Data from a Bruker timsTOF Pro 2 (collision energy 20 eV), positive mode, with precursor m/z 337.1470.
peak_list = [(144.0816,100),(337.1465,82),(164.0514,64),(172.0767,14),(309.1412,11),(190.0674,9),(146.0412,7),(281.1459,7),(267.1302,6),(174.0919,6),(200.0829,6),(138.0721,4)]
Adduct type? [M+H]+
If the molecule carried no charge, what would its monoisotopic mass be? 336.1386
Give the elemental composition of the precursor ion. C19H18FN4O+
Product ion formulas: 200.0829 C11H10N3O+; 164.0514 C9H7FNO+; 146.0412 C9H5FN+; 138.0721 C8H9FN+
Note: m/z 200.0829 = C11H10N3O+
Determine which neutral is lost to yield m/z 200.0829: C8H8FN
State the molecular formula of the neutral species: C19H17FN4O
What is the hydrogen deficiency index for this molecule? 13
Functional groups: amide, benzene ring, aryl fluoride
Putative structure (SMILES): Cc1c(CC(=O)N2CCc3ccc(F)cc32)nnn1-c1ccccc1
